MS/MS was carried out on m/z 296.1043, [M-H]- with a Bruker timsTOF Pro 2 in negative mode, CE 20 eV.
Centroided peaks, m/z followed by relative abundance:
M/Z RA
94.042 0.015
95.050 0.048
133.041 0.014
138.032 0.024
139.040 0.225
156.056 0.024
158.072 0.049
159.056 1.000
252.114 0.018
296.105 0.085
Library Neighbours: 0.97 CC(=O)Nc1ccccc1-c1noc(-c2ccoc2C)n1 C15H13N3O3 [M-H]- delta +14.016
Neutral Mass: 297.1113
Candidate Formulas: C16H15N3O3 (+0.8 ppm), C14H17F2N3S (+1.5 ppm), C12H19F3NO2P (+3.5 ppm), C12H11N9O (+9.8 ppm); 33 CHNOPSFCl formulas within 10 ppm
Formula: C16H15N3O3
Fragments: 158.072 C9H8N3-; 95.050 C6H7O-
Smiles: CC(=O)Nc1ccccc1-c1noc(-c2cc(C)oc2C)n1
